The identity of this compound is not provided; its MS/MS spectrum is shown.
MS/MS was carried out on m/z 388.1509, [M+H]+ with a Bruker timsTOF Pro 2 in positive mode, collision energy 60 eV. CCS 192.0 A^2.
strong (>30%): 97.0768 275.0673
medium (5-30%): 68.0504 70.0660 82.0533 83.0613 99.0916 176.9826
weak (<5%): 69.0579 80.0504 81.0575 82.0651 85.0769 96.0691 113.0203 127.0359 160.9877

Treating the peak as [M+H]+ leaves a neutral of 388.1509 - 1.0073 = 387.1436 Da.
formula_candidates=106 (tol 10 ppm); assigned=C17H23F2N3O3S; error=+2.1 ppm; rdbe=7
Fragment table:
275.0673 C11H13F2N2O2S+, loss of C6H11NO
176.9826 C6H3F2O2S+, loss of C11H21N3O
97.0768 C5H9N2+, loss of C12H15F2NO3S
83.0613 C4H7N2+, loss of C13H17F2NO3S
82.0533 C4H6N2+, loss of C13H18F2NO3S
70.0660 C4H8N+, loss of C13H16F2N2O3S
68.0504 C4H6N+, loss of C13H18F2N2O3S
Annotated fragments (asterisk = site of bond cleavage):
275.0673 *CN1CCN(S(=O)(=O)c2cc(F)ccc2F)CC1
176.9826 *S(=O)(=O)c1cc(F)ccc1F
97.0768 *CN1CCN(*)CC1
83.0613 *N1CCN(*)CC1
Taken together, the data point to O=C(CN1CCN(S(=O)(=O)c2cc(F)ccc2F)CC1)N1CCCCC1 (C17H23F2N3O3S).
